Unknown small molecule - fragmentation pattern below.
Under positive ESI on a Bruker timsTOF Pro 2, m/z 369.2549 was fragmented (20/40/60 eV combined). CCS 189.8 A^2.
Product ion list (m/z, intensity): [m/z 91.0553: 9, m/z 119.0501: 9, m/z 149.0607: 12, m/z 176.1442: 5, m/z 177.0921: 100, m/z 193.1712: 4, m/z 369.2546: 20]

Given [M+H]+, one obtains M = 369.2549 - 1.0073 = 368.2476 Da.
10 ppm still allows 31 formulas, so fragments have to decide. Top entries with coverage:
C20H33FN2O3 +0.3 ppm, 100%
C23H32N2O2 +3.4 ppm, 100%
C18H33ClN6 +5.7 ppm, 100%
Fragment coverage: C23H32N2O2 equals C18H33ClN6. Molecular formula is C23H32N2O2 (+3.4 ppm, RDBE 9).
With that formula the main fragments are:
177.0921 C11H13O2+, loss of C12H20N2
176.1442 C12H18N+, loss of C11H15NO2
149.0607 C9H9O2+, loss of C14H24N2
119.0501 C8H7O+, loss of C15H26N2O
91.0553 C7H7+, loss of C16H26N2O2; benzyl/tropylium
Fragment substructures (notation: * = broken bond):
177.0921 *C(C)c1ccc2c(c1)OCCCO2
176.1442 *Cc1ccccc1CN(C)C(C)C
149.0607 *c1ccc2c(c1)OCCCO2
Note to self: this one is c1ccc(CN(C)C(C)C)c(CNC(C)c2ccc3c(c2)OCCCO3)c1, C23H32N2O2.
